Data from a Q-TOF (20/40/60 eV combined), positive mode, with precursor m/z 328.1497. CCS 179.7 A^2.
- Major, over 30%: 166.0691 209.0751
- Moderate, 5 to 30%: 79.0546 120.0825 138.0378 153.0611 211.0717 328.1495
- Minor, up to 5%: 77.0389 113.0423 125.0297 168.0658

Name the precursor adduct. [M+H]+
Enter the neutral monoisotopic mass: 327.1417
Interpreted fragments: 153.0611 C8H11NS+; 120.0825 C5H11FNO+
Determine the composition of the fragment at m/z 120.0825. C5H11FNO+
Mass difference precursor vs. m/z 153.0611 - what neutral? C7H12FN2O2
So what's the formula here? C15H22FN3O2S
IHD? 6
Library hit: 3-fluoro-3-(hydroxymethyl)-N-[2-(4,5,6,7-tetrahydro-1,3-benzothiazol-2-yl)ethyl]pyrrolidine-1-carboxamide
Putative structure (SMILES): O=C(NCCc1nc2c(s1)CCCC2)N1CCC(F)(CO)C1
